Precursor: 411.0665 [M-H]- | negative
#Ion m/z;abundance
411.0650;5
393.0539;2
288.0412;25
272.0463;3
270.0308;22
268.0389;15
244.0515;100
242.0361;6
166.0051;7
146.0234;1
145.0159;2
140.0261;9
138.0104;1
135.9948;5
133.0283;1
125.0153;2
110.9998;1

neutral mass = 412.0745
formula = C22H18Cl2N2O2
smiles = C(=O)(NCc1ccc(Cl)cc1)c1ccccc1C(=O)NCc1ccc(Cl)cc1
name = N~1~,N~2~-bis(4-chlorobenzyl)phthalamide
instrument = Orbitrap ID-X
collision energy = 30% (normalized)
